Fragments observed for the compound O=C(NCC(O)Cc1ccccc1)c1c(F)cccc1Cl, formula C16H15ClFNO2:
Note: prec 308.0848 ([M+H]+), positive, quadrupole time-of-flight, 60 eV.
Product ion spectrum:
74.0152,8 C6H2+
91.0546,41 C7H7+
93.0136,5 C6H2F+
94.0211,4 C6H3F+
108.9845,30 C6H2Cl+
115.0548,55
117.0704,26 C9H9+
128.9909,100 C6H3ClF+
156.9858,85 C7H3ClFO+
